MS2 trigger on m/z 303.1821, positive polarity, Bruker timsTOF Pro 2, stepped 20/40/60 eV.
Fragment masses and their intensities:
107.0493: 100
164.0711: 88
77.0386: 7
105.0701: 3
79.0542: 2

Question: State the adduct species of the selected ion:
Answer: [M+H]+
Question: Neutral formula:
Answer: C16H22N4O2
Question: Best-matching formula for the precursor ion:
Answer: C16H23N4O2+
Question: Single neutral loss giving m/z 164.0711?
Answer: C7H13N3
Question: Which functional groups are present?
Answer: amide, secondary amine, benzene ring, pyrazole
Question: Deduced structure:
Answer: Cc1cnn(CC(C)NCc2ccc(OCC(N)=O)cc2)c1
Question: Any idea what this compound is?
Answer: 2-[4-({[1-(4-methyl-1H-pyrazol-1-yl)propan-2-yl]amino}methyl)phenoxy]acetamide
